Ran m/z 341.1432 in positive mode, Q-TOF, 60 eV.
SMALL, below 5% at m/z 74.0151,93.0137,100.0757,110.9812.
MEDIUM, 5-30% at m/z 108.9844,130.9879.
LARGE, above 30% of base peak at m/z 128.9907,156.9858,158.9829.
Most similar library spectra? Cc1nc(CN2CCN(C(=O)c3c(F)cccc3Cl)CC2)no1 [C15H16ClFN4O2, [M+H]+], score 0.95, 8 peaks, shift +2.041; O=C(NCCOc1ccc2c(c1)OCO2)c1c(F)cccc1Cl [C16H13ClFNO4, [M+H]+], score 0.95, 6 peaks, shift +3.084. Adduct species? [M+H]+. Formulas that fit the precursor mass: C17H22ClFN2O2 (+1.6 ppm), C15H21FN4O2S (-2.9 ppm), C12H25ClN4O3S (+6.9 ppm); 57 CHNOPSFCl formulas within 10 ppm. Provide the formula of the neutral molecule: C17H22ClFN2O2. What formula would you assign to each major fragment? 156.9858 C7H3ClFO+, 128.9907 C6H3ClF+, 108.9844 C6H2Cl+. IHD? 7. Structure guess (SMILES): O=C(c1c(F)cccc1Cl)N1CCC(CN2CCOCC2)CC1. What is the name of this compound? 4-{[1-(2-chloro-6-fluorobenzoyl)piperidin-4-yl]methyl}morpholine.
